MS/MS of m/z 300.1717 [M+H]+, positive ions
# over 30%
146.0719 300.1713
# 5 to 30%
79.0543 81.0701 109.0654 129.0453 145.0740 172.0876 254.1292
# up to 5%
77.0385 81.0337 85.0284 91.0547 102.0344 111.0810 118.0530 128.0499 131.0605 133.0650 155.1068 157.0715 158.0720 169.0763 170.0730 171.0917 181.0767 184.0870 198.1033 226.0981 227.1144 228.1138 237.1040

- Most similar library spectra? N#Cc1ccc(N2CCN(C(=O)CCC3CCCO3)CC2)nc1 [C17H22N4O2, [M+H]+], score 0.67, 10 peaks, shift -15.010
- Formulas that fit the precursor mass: C9H23ClFN7O (+2.5 ppm), C17H21N3O2 (+3.5 ppm), C14H25N3O2S (-7.8 ppm); 22 CHNOPSFCl formulas within 10 ppm
- Which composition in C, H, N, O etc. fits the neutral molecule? C17H21N3O2
- Propose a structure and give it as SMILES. CCOC1CC(Nc2ncnc3ccccc23)C12CCCO2
- Which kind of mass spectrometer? Bruker timsTOF Pro 2
- Which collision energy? stepped 20/40/60 eV
- CCS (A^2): 174.4
